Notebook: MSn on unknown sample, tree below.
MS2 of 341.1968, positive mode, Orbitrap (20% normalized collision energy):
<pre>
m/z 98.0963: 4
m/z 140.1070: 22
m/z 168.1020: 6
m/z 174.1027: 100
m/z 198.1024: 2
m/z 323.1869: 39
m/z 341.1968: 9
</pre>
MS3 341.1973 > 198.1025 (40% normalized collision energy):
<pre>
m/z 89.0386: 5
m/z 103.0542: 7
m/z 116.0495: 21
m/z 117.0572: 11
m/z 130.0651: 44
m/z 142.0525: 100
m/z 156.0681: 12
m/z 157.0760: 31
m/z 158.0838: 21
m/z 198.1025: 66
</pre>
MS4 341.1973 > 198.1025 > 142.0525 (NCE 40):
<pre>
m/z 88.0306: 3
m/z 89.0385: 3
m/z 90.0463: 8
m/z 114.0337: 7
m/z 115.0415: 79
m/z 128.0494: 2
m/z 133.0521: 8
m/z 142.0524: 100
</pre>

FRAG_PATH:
C19H25N4O2+ -(C7H13NO2)-> C12H12N3+ -(C3H6N)-> C9H6N2+
- Which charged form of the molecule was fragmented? [M+H]+
- Proposed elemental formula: C19H24N4O2
- Candidate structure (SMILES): CC(=O)NC1(C(=O)Nc2cc(C)n(-c3ccccc3)n2)CCCCC1
